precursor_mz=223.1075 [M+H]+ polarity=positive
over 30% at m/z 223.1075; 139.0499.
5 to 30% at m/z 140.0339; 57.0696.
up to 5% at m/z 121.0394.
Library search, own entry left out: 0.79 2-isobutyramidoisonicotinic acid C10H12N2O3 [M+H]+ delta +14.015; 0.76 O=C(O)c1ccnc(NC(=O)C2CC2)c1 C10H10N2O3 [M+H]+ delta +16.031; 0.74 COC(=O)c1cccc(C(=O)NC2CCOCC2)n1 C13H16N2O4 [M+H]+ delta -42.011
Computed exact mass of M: 222.1004
Formula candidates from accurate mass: C9H16F2N2S (0.0 ppm), C11H14N2O3 (-1.0 ppm), C6H15ClN6O (+2.9 ppm)
Candidate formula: C11H14N2O3
PRECURSOR_FORMULA: C11H15N2O3+
Ring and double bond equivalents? 6
Structural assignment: CC(C)(C)C(=O)Nc1ccncc1C(=O)O
MS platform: Orbitrap ID-X
CE: 20% (normalized)
